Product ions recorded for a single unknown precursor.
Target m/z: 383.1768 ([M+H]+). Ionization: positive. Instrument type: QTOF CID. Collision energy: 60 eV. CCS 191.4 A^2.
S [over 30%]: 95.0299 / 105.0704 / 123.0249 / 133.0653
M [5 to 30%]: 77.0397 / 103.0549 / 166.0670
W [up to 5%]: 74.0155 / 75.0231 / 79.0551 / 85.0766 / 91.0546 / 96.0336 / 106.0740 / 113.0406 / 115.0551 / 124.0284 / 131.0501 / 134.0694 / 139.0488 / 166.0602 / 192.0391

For [M+H]+ the neutral molecule weighs 383.1768 - 1.0073 = 382.1695.
Elemental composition C22H23FN2O3 (+0.7 ppm, RDBE 12), picked from 92 formulas within 10 ppm.
Fragment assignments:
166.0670 C9H9FNO+, loss of C13H15NO2
133.0653 C9H9O+, loss of C13H15FN2O2
123.0249 C7H4FO+, loss of C15H20N2O2
105.0704 C8H9+, loss of C14H15FN2O3
95.0299 C6H4F+, loss of C16H20N2O3
Substructure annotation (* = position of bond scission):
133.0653 *C1CCOc2ccccc21
123.0249 *C(=O)c1cccc(F)c1
95.0299 *c1cccc(F)c1
The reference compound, O=C(CC1CCOc2ccccc21)N1CCN(C(=O)c2cccc(F)c2)CC1, has the formula C22H23FN2O3.
